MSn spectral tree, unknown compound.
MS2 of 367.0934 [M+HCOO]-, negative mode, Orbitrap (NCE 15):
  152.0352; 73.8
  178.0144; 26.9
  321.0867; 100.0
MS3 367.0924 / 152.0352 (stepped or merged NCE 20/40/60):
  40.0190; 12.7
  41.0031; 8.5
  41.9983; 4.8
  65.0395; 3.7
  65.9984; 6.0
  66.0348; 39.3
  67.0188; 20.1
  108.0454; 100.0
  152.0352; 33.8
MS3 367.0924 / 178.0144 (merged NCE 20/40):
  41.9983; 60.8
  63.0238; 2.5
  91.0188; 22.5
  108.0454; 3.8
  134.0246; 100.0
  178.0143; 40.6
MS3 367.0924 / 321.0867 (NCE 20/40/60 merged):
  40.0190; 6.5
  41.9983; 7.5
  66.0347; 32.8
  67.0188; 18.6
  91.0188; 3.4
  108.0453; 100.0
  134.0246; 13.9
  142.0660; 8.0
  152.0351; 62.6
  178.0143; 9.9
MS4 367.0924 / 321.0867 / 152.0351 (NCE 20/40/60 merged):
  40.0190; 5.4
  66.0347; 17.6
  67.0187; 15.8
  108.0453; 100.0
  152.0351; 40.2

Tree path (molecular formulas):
C19H15N2O6-, minus C12H9NO3 gives C7H6NO3-
C19H15N2O6-, minus C11H11NO2 gives C8H4NO4-
C19H15N2O6-, minus CH2O2 gives C18H13N2O4-, minus C11H7NO gives C7H6NO3-
formula	C18H14N2O4
smiles	O=C(Nc1cc(O)cc(C(=O)O)c1)Nc1ccc2ccccc2c1
name	FzM1.8
